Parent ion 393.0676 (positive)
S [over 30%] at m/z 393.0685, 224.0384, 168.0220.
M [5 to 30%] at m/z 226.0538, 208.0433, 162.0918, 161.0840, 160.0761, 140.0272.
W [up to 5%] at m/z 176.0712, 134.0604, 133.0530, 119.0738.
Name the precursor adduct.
[M+H]+
Which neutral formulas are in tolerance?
C18H17ClN2O4S (+1.4 ppm), C9H13F4N6O5P (-4.6 ppm), C12H17F4N2O4PS (+5.2 ppm), C14H27Cl2O2PS2 (+9.2 ppm); 222 CHNOPSFCl formulas within 10 ppm
So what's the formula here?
C18H17ClN2O4S
Exercise: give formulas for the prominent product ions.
226.0538 C10H12NO3S+; 224.0384 C10H10NO3S+; 208.0433 C10H10NO2S+; 168.0220 C8H7ClNO+; 162.0918 C10H12NO+; 160.0761 C10H10NO+; 140.0272 C7H7ClN+
Neutral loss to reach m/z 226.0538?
C8H6ClNO
Moieties:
amide; aniline nitrogen; sulfonamide; benzene ring; aryl chloride
Compound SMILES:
Clc1cccc2c1OCCN2S(=O)(=O)c1ccc2c(c1)CCN2C(C)=O
Instrument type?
Bruker timsTOF Pro 2
Which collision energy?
20 eV
Collision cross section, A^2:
188.6
